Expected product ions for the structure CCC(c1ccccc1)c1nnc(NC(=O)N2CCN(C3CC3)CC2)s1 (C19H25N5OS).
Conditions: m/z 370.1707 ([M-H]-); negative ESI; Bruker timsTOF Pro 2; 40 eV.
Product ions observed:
"mz","Abundance"
"137.046","195"
"165.078","746"
"166.073","31"
"193.109","1000"
"194.107","23"
"218.076","138"
"314.106","86"
"342.139","112"
"370.170","72"
